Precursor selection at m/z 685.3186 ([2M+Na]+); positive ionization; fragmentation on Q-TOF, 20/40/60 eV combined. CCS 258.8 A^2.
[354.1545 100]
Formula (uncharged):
C16H21N5O3
Looking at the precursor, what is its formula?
C32H42N10NaO6+
Key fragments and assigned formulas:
354.1545 C16H21N5NaO3+
